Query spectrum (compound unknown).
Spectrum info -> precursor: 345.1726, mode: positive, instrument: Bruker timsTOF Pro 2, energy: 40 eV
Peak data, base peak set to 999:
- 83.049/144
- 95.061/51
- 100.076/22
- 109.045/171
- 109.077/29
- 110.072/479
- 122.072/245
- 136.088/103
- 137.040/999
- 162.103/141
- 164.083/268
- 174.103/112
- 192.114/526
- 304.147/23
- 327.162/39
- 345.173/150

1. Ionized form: [M+H]+
2. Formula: C18H21FN4O2
3. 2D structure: c1(NC2COCCC2NC(=O)c2cccc(F)c2C)ccnc(C)n1
